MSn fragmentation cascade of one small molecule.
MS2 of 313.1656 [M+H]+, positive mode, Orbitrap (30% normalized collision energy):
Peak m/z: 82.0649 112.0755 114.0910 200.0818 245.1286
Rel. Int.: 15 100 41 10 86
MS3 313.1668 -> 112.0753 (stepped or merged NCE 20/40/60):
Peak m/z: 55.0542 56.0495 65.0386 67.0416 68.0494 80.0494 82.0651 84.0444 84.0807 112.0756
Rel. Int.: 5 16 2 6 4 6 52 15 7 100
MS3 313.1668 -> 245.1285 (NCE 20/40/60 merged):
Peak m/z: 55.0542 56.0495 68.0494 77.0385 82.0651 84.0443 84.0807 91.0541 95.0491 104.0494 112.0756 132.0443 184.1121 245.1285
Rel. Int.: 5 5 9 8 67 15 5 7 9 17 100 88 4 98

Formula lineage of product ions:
C17H21N4O2+ -(C11H11N3O)-> C6H10NO+
C17H21N4O2+ -(C3H4N2)-> C14H17N2O2+
1. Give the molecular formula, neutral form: C17H20N4O2
2. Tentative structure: O=C(Nc1cccc(Cn2cccn2)c1)N1C2CCC1COC2
